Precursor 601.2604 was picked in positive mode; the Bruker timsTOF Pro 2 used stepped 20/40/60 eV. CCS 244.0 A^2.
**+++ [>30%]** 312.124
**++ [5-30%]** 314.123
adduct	[2M+Na]+
formula	C13H23NO4S
